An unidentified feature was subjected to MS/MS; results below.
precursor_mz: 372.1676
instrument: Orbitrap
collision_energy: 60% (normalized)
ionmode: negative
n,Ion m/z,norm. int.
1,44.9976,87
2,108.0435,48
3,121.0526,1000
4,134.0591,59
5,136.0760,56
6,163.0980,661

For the [M+HCOO]- case the neutral comes to 372.1676 - 44.9982 = 327.1694 Da.
14 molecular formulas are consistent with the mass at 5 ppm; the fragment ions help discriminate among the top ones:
C17H21N5O2 -0.4 ppm, 100%
C9H23ClFN9O -1.3 ppm, 95%
C12H22ClN9 +2.2 ppm, 62%
C14H22FN5O3 -3.9 ppm, 100%
Candidate C17H21N5O2 preferred (-0.4 ppm, RDBE 10); candidates such as C14H22FN5O3 achieve the same coverage only with more heteroatom kinds.
How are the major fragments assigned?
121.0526 C5H5N4-, loss of C13H17NO4
108.0435 C4H4N4-, loss of C14H18NO4
The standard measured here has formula C17H21N5O2 and structure n1cc(NC(=O)Nc2cc(C)ccc2OC)cnc1N1CCCC1.
Closely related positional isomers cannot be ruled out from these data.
